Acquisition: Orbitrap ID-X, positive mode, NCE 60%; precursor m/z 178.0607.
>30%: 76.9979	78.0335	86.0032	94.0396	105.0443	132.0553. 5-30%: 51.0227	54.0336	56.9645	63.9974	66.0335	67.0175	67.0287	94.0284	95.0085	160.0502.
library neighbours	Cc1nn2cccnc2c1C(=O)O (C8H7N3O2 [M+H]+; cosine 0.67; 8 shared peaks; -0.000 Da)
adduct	[M+H]+
candidate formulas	C8H7N3O2 (-2.3 ppm)
formula	C8H7N3O2
fragments	160.0502 C8H6N3O+; 132.0553 C7H6N3+
neutral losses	H2O (water) to 160.0502, CH2O2 (formic acid (or H2O + CO)) to 132.0553
groups	carboxylic acid; pyrazole; pyrimidine
smiles	c1nc2ccnn2c(C)c1C(=O)O
